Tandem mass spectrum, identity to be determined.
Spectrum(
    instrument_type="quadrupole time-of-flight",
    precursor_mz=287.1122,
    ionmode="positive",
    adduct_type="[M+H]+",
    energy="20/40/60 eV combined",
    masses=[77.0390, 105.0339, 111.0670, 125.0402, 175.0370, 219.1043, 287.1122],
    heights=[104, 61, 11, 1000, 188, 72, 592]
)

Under [M+H]+, neutral M equals 287.1122 - 1.0073 = 286.1049 Da.
35 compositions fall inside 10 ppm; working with C12H13F3N4O (+2.7 ppm; RDBE 7).
Given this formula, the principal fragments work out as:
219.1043 C11H12FN4+, loss of CH2F2O
175.0370 C8H6F3O+, loss of C4H8N4
125.0402 C7H6FO+, loss of C5H8F2N4
105.0339 C7H5O+, loss of C5H9F3N4
77.0390 C6H5+, loss of C6H9F3N4O; phenyl
Fragment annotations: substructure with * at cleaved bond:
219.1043 *c1ccc(CNc2nc(C)nn2C)cc1F
175.0370 *Cc1ccc(OC(F)F)c(F)c1
125.0402 *Cc1ccc(O*)c(F)c1
The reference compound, Cc1nc(NCc2ccc(OC(F)F)c(F)c2)n(C)n1, has the formula C12H13F3N4O.
